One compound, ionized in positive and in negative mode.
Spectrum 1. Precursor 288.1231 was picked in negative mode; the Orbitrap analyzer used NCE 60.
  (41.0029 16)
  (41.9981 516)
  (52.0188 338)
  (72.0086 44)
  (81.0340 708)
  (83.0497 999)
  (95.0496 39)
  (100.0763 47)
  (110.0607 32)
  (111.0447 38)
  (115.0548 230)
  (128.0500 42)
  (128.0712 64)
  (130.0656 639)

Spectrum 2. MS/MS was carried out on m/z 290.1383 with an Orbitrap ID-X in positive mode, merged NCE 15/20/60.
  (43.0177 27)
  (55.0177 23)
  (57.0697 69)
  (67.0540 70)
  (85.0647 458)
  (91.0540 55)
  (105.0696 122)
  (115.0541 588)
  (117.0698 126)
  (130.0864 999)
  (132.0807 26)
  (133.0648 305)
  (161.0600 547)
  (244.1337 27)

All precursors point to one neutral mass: 289.1304 from 288.1231 as [M-H]-, 289.1310 from 290.1383 as [M+H]+.
Question: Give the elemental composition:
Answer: C16H19NO4
Question: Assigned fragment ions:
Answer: from the [M+H]+ precursor, 161.0600 C10H9O2+, 133.0648 C9H9O+, 130.0864 C6H12NO2+, 115.0541 C9H7+, 85.0647 C5H9O+
Question: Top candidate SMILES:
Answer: c1ccc2c(c1)C(NC(=O)C1CCCCO1)(C(=O)O)CC2
Question: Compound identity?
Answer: 1-(oxane-2-amido)-2,3-dihydro-1H-indene-1-carboxylic acid
